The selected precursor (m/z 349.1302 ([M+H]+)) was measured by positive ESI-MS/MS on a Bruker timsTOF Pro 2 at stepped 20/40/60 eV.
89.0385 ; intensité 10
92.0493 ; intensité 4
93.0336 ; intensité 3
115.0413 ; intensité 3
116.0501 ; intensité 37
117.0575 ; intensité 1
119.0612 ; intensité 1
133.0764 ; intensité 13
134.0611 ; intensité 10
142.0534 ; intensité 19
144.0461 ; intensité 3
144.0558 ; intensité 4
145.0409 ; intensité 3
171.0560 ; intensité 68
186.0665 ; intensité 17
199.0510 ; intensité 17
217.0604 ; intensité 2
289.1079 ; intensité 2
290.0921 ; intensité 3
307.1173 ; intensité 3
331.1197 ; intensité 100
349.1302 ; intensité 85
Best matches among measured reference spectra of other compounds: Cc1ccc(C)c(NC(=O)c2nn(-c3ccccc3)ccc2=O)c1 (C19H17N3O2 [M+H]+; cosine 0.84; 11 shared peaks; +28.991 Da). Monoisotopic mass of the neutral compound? 348.1222. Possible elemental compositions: C13H22Cl2N6O (-0.8 ppm), C19H16N4O3 (+2.0 ppm), C15H21FO8 (+2.5 ppm), C15H24O7S (-3.9 ppm), C14H17ClN8O (+4.4 ppm); 87 CHNOPSFCl formulas within 10 ppm. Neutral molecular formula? C19H16N4O3. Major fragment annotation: 331.1197 C19H15N4O2+, 199.0510 C11H7N2O2+, 171.0560 C10H7N2O+, 142.0534 C9H6N2+, 116.0501 C8H6N+. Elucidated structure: c1ccccc1-n1ccc(=O)c(C(=O)Nc2ccc(NC(C)=O)cc2)n1.
